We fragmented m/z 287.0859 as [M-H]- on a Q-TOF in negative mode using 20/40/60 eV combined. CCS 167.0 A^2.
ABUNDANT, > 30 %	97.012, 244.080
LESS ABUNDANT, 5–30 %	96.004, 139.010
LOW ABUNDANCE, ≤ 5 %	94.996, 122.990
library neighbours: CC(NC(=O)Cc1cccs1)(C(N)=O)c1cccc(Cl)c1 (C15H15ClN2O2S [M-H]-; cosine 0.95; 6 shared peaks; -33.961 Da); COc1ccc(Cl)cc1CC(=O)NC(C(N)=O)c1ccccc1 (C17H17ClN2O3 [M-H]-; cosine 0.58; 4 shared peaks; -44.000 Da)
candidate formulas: C15H16N2O2S (-0.3 ppm), C10H19F2O5P (-2.2 ppm), C13H15F3N2S (+8.2 ppm), C11H12N8S (+9.1 ppm); 44 CHNOPSFCl formulas within 10 ppm
formula: C15H16N2O2S
neutral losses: CHNO (isocyanic acid) to 244.080
smiles: CC(NC(=O)Cc1cccs1)(C(N)=O)c1ccccc1
name: 2-phenyl-2-[2-(thiophen-2-yl)acetamido]propanamide
